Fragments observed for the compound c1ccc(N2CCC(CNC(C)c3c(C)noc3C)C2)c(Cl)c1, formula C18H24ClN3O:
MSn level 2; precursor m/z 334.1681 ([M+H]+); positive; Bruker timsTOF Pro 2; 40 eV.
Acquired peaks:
mz,intensity,formula
82.0660,747,C5H8N+
124.0764,999,C7H10NO+
138.0116,30,C7H5ClN+
140.0270,61,C7H7ClN+
166.0429,37,C9H9ClN+
180.0581,46,C10H11ClN+
192.0583,25,C11H11ClN+
194.0740,600,C11H13ClN+
211.1008,220,C11H16ClN2+
